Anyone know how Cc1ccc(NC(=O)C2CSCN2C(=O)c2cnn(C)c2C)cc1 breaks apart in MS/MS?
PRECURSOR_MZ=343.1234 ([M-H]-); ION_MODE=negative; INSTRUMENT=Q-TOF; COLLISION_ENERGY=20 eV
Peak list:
#m/z	relative abundance
106.0660	5
164.0828	6
190.0624	16
192.0484	18
297.1360	100
343.1241	12
Ion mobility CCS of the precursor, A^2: 185.3
